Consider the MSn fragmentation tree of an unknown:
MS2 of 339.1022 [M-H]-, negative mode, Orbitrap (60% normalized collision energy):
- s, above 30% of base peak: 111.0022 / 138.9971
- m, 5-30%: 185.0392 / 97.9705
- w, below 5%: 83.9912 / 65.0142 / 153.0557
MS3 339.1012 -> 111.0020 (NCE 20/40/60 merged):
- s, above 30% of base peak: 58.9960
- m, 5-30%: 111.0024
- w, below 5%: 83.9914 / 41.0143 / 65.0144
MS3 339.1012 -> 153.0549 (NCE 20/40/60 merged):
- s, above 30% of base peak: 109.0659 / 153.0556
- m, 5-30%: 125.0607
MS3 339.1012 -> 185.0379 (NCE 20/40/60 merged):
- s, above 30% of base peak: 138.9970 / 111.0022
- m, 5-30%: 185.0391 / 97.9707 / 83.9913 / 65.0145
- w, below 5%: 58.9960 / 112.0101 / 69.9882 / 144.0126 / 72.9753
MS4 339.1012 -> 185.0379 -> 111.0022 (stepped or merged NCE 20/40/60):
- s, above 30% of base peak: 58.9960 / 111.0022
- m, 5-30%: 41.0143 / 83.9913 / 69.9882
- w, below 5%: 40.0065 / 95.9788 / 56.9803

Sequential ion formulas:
C15H19N2O5S- -(C11H16O5)-> C4H3N2S-
C15H19N2O5S- -(C7H10N2O2S)-> C8H9O3-
C15H19N2O5S- -(C8H10O3)-> C7H9N2O2S- -(C3H6O2)-> C4H3N2S-
Formula	C15H20N2O5S
Smiles	CCOC(=O)c1sc(NC(=O)C2CCCCC2C(=O)O)nc1C
